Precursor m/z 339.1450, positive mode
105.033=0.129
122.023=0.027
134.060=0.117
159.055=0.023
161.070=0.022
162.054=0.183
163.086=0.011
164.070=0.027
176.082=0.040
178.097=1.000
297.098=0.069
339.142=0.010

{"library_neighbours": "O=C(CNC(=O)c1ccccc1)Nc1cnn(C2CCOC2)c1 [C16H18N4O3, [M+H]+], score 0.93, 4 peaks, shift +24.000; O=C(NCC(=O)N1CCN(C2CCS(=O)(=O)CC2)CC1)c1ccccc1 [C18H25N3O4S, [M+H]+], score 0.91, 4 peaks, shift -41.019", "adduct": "[M+H]+", "formula": "C18H18N4O3", "fragments": "178.097 C9H12N3O+, 176.082 C9H10N3O+, 162.054 C9H8NO2+, 134.060 C8H8NO+, 105.033 C7H5O+", "rdbe": "12", "smiles": "CC(=O)Nc1ccc(C=NNC(=O)CNC(=O)c2ccccc2)cc1", "instrument": "Orbitrap ID-X", "collision_energy": "NCE 20%"}
